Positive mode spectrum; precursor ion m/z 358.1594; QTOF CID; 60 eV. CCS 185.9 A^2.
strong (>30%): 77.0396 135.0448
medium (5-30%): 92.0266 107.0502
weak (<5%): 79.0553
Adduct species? [M+H]+
What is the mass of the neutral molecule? 357.1511
Formula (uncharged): C19H23N3O2S
Unsaturation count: 10
Give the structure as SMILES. COc1ccc(C(=O)N(Cc2nccs2)C2CC23CCNCC3)cc1
